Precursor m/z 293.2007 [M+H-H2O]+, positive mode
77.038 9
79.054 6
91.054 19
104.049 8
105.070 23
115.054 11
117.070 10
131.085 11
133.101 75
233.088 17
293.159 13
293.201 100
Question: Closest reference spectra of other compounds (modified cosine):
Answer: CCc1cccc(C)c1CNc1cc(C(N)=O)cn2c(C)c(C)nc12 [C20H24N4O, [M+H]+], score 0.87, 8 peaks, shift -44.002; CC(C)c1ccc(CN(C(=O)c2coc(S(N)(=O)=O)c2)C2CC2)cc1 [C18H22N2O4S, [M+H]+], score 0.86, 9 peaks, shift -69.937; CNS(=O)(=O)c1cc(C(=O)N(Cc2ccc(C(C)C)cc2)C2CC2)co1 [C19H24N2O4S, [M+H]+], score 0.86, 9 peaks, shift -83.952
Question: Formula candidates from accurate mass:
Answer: C12H30N4O3S (+0.4 ppm), C20H26N2O (-1.7 ppm), C12H28ClFN6 (-2.6 ppm); 6 CHNOPSFCl formulas within 5 ppm
Question: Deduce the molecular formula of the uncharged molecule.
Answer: C20H26N2O
Question: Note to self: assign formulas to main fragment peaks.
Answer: 133.101 C10H13+; 131.085 C10H11+; 117.070 C9H9+; 115.054 C9H7+; 105.070 C8H9+; 104.049 C7H6N+; 91.054 C7H7+; 77.038 C6H5+
Question: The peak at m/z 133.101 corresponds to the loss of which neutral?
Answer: C10H12N2
Question: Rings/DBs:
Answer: 9
Question: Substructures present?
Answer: alcohol, tertiary amine, aniline nitrogen, benzene ring, piperazine
Question: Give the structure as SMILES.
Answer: Cc1ccc(C(O)CN2CCN(c3ccccc3)CC2)c(C)c1
Question: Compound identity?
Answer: 1-(2,4-DIMETHYLPHENYL)-2-(4-PHENYLPIPERAZIN-1-YL)ETHAN-1-OL
Question: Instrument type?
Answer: Orbitrap ID-X, MSn scans merged into one pseudo-MS2
Question: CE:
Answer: NCE 20/40/45/60 merged
